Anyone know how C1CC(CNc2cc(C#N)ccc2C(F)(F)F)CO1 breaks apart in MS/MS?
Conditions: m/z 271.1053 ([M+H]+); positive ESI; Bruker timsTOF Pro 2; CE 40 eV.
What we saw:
s [above 30% of base peak]:
152.031 / 179.042 / 191.041
m [5-30%]:
134.040 / 155.061 / 159.036 / 173.051 / 181.076 / 185.051 / 201.082 / 203.041 / 204.049 / 205.058 / 213.082 / 223.046 / 233.089
w [below 5%]:
67.055 / 161.049 / 161.053 / 199.050
Ion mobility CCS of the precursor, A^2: 155.4
